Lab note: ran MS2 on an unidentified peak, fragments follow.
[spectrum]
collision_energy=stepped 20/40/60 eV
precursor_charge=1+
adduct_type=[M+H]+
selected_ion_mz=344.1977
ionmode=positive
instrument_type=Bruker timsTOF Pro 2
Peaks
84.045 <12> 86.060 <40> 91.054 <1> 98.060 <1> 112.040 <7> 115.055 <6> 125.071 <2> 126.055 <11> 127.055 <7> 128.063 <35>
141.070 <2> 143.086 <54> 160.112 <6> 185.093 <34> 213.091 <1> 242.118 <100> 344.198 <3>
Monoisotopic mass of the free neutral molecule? 343.1896. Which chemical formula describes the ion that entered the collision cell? C19H26N3O3+. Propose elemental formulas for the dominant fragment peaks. 242.118 C15H16NO2+, 143.086 C11H11+, 86.060 C4H8NO+. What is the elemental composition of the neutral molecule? C19H25N3O3. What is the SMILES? CC(=O)NCCNC(=O)CCC(=O)N1CC=C(c2ccccc2)CC1.
